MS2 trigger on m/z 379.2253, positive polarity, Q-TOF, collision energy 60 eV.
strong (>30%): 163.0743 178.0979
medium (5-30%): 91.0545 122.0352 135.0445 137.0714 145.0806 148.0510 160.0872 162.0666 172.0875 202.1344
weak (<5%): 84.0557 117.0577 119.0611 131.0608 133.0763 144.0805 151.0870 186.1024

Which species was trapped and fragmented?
[M+H]+
Chemical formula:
C21H26N6O
Peak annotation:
202.1344 C12H16N3+; 186.1024 C11H12N3+; 178.0979 C9H12N3O+; 162.0666 C8H8N3O+; 160.0872 C9H10N3+; 122.0352 C5H4N3O+; 91.0545 C7H7+; 84.0557 C3H6N3+
2D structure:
Cc1nc(C(=O)Nc2cnc(C(C)(C)C)nc2)nn1-c1ccccc1C(C)C
Common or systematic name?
N-(2-tert-butylpyrimidin-5-yl)-5-methyl-1-[2-(propan-2-yl)phenyl]-1H-1,2,4-triazole-3-carboxamide
